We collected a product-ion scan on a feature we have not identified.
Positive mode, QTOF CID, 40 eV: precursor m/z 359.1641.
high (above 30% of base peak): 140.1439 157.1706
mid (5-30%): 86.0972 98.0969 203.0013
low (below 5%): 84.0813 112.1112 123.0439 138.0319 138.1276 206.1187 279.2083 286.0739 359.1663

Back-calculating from [M+H]+, 359.1641 - 1.0073 yields a neutral mass of 358.1568 Da.
75 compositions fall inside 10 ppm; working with C16H26N2O5S (+1.6 ppm; RDBE 5).
How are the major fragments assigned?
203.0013 C7H7O5S+, loss of C9H20N2
157.1706 C9H21N2+, loss of C7H6O5S
140.1439 C9H18N+, loss of C7H9NO5S
98.0969 C6H12N+, loss of C10H15NO5S
86.0972 C5H12N+, loss of C11H15NO5S
84.0813 C5H10N+, loss of C11H17NO5S; tetrahydropyridinium (piperidine type)
Matched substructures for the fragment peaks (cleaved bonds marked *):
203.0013 *S(=O)(=O)c1c(C)oc(C)c1C(=O)O
157.1706 *NC1CCN(CCCC)CC1
140.1439 *C1CCN(CCCC)CC1
Structure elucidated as CCCCN1CCC(NS(=O)(=O)c2c(C)oc(C)c2C(=O)O)CC1; its formula is C16H26N2O5S.
